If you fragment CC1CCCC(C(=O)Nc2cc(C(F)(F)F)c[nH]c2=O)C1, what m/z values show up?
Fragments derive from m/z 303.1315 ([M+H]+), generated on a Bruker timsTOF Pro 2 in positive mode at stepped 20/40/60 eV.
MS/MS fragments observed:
strong (>30%): 97.101 [C7H13+]
medium (5-30%): 179.043 [C6H6F3N2O+] 125.097 [C8H13O+]
weak (<5%): 141.026 [C6H3F2N2+] 303.132 [C14H18F3N2O2+] 69.070 [C5H9+]
Ion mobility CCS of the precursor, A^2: 169.5
